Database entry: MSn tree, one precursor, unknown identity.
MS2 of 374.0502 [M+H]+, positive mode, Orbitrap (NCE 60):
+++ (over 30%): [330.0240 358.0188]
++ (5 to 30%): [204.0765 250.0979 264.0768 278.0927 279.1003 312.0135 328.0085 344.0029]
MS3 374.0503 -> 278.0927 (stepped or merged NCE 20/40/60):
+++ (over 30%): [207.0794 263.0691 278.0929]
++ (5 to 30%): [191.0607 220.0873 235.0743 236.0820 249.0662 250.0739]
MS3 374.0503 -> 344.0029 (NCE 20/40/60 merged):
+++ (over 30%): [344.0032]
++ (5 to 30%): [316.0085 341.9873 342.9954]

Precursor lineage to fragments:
C17H17BrN3O2+ -(CH5Br)-> C16H12N3O2+
C17H17BrN3O2+ -(C2H6)-> C15H11BrN3O2+
{"formula": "C17H16BrN3O2", "smiles": "COc1cc2ncnc(N(C)c3cccc(Br)c3)c2cc1OC", "name": "EBE-A22"}
